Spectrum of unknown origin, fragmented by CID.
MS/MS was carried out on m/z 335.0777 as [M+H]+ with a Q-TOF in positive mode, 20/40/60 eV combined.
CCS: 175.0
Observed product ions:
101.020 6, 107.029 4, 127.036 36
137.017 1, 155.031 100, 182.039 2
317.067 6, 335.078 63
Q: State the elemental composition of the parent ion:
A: C15H13F2N4OS+
Q: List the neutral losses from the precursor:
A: H2O (water) to 317.067
Q: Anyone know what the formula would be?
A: C15H12F2N4OS
Q: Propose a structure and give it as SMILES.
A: c1(F)cc(C(=O)Nc2nc(-c3cnn(C)c3)cs2)c(F)cc1C
